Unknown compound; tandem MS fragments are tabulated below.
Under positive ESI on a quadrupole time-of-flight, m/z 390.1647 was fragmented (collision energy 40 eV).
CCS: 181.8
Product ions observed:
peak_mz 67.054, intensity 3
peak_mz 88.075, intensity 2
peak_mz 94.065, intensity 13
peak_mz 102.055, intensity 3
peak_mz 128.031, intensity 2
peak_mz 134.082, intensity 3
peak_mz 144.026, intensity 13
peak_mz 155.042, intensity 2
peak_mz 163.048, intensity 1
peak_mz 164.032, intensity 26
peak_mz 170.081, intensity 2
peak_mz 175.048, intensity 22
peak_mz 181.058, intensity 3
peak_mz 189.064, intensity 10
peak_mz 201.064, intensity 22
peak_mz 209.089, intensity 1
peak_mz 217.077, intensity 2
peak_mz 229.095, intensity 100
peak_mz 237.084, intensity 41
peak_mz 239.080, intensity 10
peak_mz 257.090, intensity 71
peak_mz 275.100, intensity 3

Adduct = [M+H]+
Formula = C17H22F3N3O4
Smiles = COCCN(CC(=O)O)C(=O)C1CCCN(c2ncccc2C(F)(F)F)C1
